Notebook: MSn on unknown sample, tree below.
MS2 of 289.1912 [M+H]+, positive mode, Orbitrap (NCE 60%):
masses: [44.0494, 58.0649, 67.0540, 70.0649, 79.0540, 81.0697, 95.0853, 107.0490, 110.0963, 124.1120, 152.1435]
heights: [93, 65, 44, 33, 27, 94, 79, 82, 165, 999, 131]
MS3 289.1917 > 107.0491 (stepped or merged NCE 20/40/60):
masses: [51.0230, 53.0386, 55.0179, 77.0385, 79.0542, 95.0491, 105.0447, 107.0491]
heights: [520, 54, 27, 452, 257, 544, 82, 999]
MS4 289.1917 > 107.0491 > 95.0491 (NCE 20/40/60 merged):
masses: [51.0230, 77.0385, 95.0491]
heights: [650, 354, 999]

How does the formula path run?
C17H25N2O2+ -(C10H18N2O)-> C7H7O+ -(C)-> C6H7O+
{"formula": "C17H24N2O2", "smiles": "NC(=O)c1ccc(OCCCN2CC3CCCC3C2)cc1"}
